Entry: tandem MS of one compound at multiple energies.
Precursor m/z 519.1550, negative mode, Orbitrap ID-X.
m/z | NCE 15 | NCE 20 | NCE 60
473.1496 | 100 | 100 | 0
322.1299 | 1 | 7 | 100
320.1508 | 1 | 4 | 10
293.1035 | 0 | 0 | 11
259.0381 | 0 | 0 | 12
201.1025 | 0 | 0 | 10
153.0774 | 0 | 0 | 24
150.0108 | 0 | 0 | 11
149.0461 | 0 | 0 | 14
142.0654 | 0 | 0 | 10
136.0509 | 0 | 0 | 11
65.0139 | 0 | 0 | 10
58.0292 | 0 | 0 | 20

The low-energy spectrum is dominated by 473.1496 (C25H22ClN6O2-), the high-energy spectrum by 322.1299 (C17H16N5O2-).
Question: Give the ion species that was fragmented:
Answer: [M+HCOO]-
Question: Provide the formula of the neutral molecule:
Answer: C25H23ClN6O2
Question: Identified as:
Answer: 4-[7-(4-CHLOROPHENYL)-8-OXO-7H,8H-[1,2,4]TRIAZOLO[4,3-A]PYRAZIN-3-YL]-N-[2-(1H-INDOL-3-YL)ETHYL]BUTANAMIDE
Question: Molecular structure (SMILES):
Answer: O=C(CCCc1nnc2c(=O)n(-c3ccc(Cl)cc3)ccn12)NCCc1c[nH]c2ccccc12
